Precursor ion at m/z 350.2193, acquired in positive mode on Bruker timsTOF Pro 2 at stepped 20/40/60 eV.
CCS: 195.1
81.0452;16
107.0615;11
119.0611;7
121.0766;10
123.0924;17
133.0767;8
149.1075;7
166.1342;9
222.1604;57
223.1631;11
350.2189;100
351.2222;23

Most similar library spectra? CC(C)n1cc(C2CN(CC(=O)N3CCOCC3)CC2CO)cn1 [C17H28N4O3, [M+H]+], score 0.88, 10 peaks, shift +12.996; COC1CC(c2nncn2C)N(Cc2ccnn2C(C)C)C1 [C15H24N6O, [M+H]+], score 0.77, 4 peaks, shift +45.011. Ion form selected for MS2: [M+H]+. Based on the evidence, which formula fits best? C17H27N5O3. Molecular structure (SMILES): CC(C)n1cc(C2CN(CC(=O)N3CCNC(=O)C3)CC2CO)cn1.
